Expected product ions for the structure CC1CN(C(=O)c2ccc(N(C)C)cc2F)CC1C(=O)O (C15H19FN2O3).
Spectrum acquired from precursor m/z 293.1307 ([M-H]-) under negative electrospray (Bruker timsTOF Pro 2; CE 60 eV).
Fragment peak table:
# Major
118.066 [C8H8N-]
# Moderate
75.025 88.020 135.093 [C8H11N2-] 138.072 [C8H9FN-]
# Minor
95.030 [C6H4F-] 119.061 122.039 [C7H5FN-] 133.077 [C8H9N2-]
